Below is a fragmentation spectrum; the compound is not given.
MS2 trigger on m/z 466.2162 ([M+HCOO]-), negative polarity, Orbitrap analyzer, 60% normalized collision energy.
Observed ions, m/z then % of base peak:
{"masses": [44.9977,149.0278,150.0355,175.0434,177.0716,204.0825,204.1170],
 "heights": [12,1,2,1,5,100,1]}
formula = C22H29F2N3O3
groups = amide; lactam; tertiary amine; benzene ring; morpholine; aryl fluoride
smiles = O=C1CC(NC(=O)C2(c3ccc(F)cc3F)CCCC2)CN1CCN1CCOCC1
